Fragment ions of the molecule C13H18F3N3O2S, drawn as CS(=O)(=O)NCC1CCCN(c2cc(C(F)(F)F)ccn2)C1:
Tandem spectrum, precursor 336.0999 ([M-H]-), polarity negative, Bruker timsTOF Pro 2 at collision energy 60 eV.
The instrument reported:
[161.033,100] "C6H4F3N2-"; [93.997,77] "CH4NO2S-"; [78.973,59] "HNO2S-"; [78.985,43] "CH3O2S-"; [64.969,31] "HO2S-"
[91.981,27] "CH2NO2S-"; [63.962,23] "O2S-"; [134.022,19]; [114.016,11]; [187.050,7] "C8H6F3N2-"
[147.036,3] "C8H4FN2-"; [229.096,3] "C11H12F3N2-"
